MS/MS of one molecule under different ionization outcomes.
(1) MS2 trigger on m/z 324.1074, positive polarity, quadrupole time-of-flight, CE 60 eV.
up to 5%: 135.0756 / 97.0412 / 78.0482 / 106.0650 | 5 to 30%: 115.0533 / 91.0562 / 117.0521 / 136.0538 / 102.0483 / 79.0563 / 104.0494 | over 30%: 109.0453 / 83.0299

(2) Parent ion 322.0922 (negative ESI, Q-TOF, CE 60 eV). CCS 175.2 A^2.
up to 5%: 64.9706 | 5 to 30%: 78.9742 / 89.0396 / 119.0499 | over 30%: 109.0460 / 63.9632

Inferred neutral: 323.1001 from 324.1074 as [M+H]+, 323.0995 from 322.0922 as [M-H]-
What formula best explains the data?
C16H18FNO3S
Interpreted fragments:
from the [M-H]- precursor, 119.0499 C8H7O-, 109.0460 C7H6F-, 89.0396 C7H5-, 78.9742 HNO2S-, 63.9632 O2S-
Structure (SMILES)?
O=S(=O)(Cc1cccc(F)c1)NCC(O)Cc1ccccc1
